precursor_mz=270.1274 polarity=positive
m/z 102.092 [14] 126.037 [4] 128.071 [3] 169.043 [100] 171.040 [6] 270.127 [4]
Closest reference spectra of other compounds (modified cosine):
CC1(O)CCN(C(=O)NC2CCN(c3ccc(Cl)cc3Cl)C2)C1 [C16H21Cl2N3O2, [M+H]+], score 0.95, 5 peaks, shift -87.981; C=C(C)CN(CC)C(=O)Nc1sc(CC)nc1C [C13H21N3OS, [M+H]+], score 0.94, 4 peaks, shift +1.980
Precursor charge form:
[M+H]+
Mass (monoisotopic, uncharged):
269.1198
Formula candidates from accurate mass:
C12H19N3O2S (+1.2 ppm), C7H14F3N7O (-4.0 ppm), C8H19N3O7 (-8.1 ppm); 19 CHNOPSFCl formulas within 10 ppm
State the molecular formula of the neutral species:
C12H19N3O2S
Which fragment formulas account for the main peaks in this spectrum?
169.043 C7H9N2OS+; 128.071 C6H10NO2+; 126.037 C6H8NS+; 102.092 C5H12NO+
Structure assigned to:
3-methyl-N-[2-(2-methyl-1,3-thiazol-4-yl)ethyl]morpholine-4-carboxamide
SMILES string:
Cc1nc(CCNC(=O)N2CCOCC2C)cs1
Instrument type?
Bruker timsTOF Pro 2
Collision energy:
20 eV
Collision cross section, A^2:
161.9
